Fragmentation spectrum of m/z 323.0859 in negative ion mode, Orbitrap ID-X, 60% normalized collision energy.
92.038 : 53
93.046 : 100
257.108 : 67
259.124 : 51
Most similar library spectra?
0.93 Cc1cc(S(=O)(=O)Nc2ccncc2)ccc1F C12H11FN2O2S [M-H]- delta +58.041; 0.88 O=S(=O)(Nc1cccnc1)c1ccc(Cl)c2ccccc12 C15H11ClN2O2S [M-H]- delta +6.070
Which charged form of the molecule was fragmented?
[M-H]-
Candidate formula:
C18H16N2O2S
Precursor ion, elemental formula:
C18H15N2O2S-
Notes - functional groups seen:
sulfonamide, benzene ring, pyridine
Structure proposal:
O=S(=O)(Nc1cccnc1)c1ccc(-c2ccc(C)cc2)cc1
